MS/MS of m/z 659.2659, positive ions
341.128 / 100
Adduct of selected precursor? [2M+Na]+
exact_mass_neutral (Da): 318.1380
Based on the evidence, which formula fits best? C17H19FN2O3
MS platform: Bruker timsTOF Pro 2
Collision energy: 60 eV
CCS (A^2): 245.2
